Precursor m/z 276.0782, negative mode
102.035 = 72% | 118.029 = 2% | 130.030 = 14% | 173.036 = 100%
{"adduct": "[M-H]-", "candidate_formulas": "C16H11N3O2 (+1.3 ppm), C8H15N5O4S (+3.6 ppm), C9H8FN9O (+6.8 ppm); 31 CHNOPSFCl formulas within 10 ppm", "formula": "C16H11N3O2", "fragments": "173.036 C9H5N2O2-, 130.030 C8H4NO-, 102.035 C7H4N-", "smiles": "N#Cc1ccc(C(=O)Nc2ccc3c(c2)CC(=O)N3)cc1", "instrument": "Bruker timsTOF Pro 2", "collision_energy": "40 eV", "ccs": "166.5"}
